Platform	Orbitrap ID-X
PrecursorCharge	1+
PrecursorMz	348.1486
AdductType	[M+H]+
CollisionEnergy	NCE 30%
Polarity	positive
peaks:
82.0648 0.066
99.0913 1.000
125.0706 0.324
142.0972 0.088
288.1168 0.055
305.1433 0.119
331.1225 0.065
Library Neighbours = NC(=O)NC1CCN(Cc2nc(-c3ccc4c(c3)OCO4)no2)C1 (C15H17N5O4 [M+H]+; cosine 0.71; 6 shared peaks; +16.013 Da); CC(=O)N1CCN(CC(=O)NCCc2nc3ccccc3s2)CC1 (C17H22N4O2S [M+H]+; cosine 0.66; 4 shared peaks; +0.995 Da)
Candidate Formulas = C16H21N5O2S (-0.8 ppm), C16H27ClNO3P (-1.1 ppm), C8H23ClFN9OS (-1.6 ppm), C17H27Cl2NO2 (-1.6 ppm), C13H19F2N5O4 (+2.3 ppm); 31 CHNOPSFCl formulas within 5 ppm
Formula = C16H21N5O2S
Neutral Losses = CHNO (isocyanic acid) to 305.1433
Rdbe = 9
Groups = amide; tertiary amine; nitrile; urea; pyrrolidine; thiophene
Smiles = C1CCCc2c1sc(NC(=O)CN1CCC(NC(N)=O)C1)c2C#N
